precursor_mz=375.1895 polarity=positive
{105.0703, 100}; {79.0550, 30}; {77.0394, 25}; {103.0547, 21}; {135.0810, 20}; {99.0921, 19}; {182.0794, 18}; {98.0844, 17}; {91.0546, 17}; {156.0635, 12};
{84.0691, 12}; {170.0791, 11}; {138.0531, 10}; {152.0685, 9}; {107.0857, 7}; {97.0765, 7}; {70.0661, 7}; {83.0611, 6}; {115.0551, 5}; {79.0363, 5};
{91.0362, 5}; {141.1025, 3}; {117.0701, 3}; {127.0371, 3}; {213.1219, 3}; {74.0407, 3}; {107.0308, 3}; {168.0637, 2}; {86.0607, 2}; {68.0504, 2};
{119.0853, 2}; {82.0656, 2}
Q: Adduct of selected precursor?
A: [M+H]+
Q: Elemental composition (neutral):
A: C18H25F3N2O3
Q: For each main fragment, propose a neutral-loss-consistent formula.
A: 105.0703 C8H9+, 103.0547 C8H7+, 77.0394 C3H6FO+
Q: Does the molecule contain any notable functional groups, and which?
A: amide, alcohol, tertiary amine, benzene ring, piperazine, trifluoromethyl
Q: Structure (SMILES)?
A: Cc1cc(C)cc(OCC(=O)N2CCN(CC(C)(O)C(F)(F)F)CC2)c1
Q: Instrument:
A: Bruker timsTOF Pro 2
Q: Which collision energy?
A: 60 eV
Q: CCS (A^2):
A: 183.4
